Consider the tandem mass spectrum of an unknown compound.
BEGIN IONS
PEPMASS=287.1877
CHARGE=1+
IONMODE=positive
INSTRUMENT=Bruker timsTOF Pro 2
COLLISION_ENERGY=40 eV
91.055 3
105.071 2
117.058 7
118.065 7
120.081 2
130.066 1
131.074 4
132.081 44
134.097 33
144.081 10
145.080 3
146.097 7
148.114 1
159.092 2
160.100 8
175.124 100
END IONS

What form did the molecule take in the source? [M+H]+. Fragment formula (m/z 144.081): C10H10N+. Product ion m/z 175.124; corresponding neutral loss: C5H8N2O. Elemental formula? C16H22N4O. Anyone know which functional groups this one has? tertiary amine, aniline nitrogen, benzene ring. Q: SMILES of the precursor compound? C1c2ccccc2N(C)CCN1Cc1nnc(C(C)C)o1. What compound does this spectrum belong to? 1-methyl-4-{[5-(propan-2-yl)-1,3,4-oxadiazol-2-yl]methyl}-2,3,4,5-tetrahydro-1H-1,4-benzodiazepine.
